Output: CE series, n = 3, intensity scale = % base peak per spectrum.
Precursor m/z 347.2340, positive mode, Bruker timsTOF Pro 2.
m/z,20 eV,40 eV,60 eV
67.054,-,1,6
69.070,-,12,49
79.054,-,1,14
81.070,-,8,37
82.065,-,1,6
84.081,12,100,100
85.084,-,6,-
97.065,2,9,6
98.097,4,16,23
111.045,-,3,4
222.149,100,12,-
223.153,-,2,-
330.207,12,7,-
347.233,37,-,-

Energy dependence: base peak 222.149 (C13H20NO2+) at low CE -> 84.081 (C5H10N+) at high CE.
Q: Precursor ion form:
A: [M+H]+
Q: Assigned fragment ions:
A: 330.207 C20H28NO3+, 222.149 C13H20NO2+, 98.097 C6H12N+, 84.081 C5H10N+, 81.070 C6H9+, 79.054 C6H7+, 69.070 C5H9+
Q: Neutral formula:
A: C20H30N2O3
Q: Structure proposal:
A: CCOc1ccccc1OC1CCN(C(=O)C2(CN)CCCC2)CC1
